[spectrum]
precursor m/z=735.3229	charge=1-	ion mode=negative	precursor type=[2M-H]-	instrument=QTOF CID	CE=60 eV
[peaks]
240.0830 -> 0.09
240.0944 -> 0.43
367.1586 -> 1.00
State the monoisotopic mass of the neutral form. 368.1649
Write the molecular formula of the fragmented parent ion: C40H41F2N8O4-
Give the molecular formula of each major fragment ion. 240.0944 C14H11FN3-
Write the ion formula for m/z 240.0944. C14H11FN3-
Assigned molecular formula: C20H21FN4O2
What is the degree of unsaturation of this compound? 12
Substructure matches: amide; benzene ring; imidazole; aryl fluoride
Top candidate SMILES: N(C)C(=O)CCCC(=O)Nc1ccc2[nH]c(Cc3ccc(F)cc3)nc2c1
